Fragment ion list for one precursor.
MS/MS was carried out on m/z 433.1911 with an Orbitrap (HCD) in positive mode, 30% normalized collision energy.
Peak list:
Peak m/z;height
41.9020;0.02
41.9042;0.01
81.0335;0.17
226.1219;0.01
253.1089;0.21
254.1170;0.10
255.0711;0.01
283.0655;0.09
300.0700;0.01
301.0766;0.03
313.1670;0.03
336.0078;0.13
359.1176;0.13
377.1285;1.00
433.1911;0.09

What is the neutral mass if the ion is [M+H]+? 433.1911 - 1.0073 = 432.1838 Da.
Mass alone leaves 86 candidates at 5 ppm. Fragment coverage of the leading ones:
C20H26FN6O2P -0.2 ppm, 86%
C14H34ClN6O3PS -0.2 ppm, 86%
C21H28N4O4S +1.6 ppm, 92%
Note: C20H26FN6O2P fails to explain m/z 255.0711, but C21H28N4O4S accounts for it as C13H11N4S+.
Assigned: C21H28N4O4S; ppm error +1.6; rings + double bonds 10.
MS2 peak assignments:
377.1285 C17H21N4O4S+, loss of butene (C4H8)
359.1176 C17H19N4O3S+, loss of C4H10O
283.0655 C14H11N4OS+, loss of C7H18O3
253.1089 C14H13N4O+, loss of C7H16O3S
Structural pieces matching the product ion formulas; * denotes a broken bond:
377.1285 *S(=O)(=O)c1cc2c(Nc3n[nH]c(C)c3C)ccnc2cc1OCCOC
253.1089 *Oc1cc2nccc(Nc3n[nH]c(C)c3C)c2cc1*
Compound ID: RIP2 kinase inhibitor 2; molecular formula C21H28N4O4S; SMILES COCCOc1cc2nccc(Nc3n[nH]c(C)c3C)c2cc1S(=O)(=O)C(C)(C)C
